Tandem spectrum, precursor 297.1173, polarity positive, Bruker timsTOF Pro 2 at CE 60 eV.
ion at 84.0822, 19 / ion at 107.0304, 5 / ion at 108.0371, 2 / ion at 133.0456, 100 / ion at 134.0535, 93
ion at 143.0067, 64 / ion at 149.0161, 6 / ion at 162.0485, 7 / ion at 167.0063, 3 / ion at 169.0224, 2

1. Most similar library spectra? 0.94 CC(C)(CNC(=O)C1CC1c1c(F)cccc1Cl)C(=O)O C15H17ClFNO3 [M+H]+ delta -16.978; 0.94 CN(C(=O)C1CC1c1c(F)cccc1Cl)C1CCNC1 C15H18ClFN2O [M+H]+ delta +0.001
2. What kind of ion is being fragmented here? [M+H]+
3. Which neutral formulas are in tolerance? C13H17FN4OS (-2.3 ppm), C15H18ClFN2O (+2.9 ppm), C18H17ClN2 (+6.7 ppm); 34 CHNOPSFCl formulas within 10 ppm
4. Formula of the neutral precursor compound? C15H18ClFN2O
5. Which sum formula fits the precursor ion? C15H19ClFN2O+
6. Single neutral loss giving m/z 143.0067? C8H14N2O
7. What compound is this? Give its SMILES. NC1CCCN(C(=O)C2CC2c2c(F)cccc2Cl)C1
